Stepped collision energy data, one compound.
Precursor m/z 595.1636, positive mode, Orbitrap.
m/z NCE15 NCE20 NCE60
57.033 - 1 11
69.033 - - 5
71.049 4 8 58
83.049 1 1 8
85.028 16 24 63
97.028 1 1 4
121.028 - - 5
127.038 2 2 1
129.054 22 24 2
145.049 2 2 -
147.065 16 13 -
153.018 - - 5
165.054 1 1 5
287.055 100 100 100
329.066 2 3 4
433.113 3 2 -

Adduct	[M+H]+
Fragments	287.055 C15H11O6+, 147.065 C6H11O4+, 129.054 C6H9O3+, 85.028 C4H5O2+, 71.049 C4H7O+, 57.033 C3H5O+
Formula	C27H30O15
Class	Phenylpropanoids and polyketides / Flavonoids
Np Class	Shikimates and Phenylpropanoids / Flavonoids
Smiles	CC1OC(Oc2c(-c3ccc(O)cc3)oc3cc(O)cc(O)c3c2=O)C(OC2OC(CO)C(O)C(O)C2O)C(O)C1O
Name	Kaempferol-3-O-glucosyl(1-2)rhamnoside
Main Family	Ginkgoaceae
